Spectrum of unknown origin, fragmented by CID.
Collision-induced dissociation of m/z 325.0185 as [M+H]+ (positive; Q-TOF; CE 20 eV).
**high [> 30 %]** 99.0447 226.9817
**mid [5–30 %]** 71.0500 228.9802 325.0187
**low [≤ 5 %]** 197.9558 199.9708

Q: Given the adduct [M+H]+, what is the neutral mass? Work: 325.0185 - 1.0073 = 324.0112 Da.
Allowing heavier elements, C13H13BrN2O3 fits at +0.8 ppm (RDBE 8).
Identify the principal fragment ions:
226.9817 C8H8BrN2O+, loss of C5H6O2
71.0500 C4H7O+, loss of C9H7BrN2O2
Fragment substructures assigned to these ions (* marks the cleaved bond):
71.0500 *C1CCOC1
In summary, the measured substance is COc1ccc(Br)cc1-c1noc(C2CCOC2)n1, of composition C13H13BrN2O3.
